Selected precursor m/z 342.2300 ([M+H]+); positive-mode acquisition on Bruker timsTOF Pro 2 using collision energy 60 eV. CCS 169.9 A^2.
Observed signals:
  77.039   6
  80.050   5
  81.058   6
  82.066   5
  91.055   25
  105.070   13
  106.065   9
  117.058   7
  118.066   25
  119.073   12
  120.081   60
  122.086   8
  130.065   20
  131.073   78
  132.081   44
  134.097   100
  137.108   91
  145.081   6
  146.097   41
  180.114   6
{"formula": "C19H27N5O", "rdbe": "9", "smiles": "Cc1nn(C)c(C)c1CCNC(=O)N1CCN(C)c2ccccc2C1"}
